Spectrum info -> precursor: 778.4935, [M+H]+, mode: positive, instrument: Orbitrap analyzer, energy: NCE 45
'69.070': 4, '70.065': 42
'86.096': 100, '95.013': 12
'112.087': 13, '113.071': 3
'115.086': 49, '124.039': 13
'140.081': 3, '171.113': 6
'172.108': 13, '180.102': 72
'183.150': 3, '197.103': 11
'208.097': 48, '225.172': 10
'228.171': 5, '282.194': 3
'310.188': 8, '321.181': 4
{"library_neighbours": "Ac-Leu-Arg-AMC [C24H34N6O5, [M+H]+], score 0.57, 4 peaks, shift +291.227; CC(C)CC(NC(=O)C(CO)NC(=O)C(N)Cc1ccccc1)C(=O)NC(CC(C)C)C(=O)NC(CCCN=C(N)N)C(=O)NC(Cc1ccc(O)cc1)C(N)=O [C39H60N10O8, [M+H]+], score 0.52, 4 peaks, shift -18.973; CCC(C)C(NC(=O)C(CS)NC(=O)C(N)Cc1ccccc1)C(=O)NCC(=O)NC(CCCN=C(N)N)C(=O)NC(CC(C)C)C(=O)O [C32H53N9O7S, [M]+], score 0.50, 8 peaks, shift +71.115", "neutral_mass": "777.4861", "formula": "C36H63N11O8", "rdbe": "11", "groups": "amide; primary amine; guanidine; furan", "smiles": "C(CCN)C(NC(=O)C(CC(C)C)NC(=O)C(CCCN=C(N)N)NC(=O)CNC(=O)C(NC(=O)C(CC(C)C)NC(=O)c1ccco1)C(C)CC)C(N)=O", "name": "2-furoyl-LIGRLO-amide"}
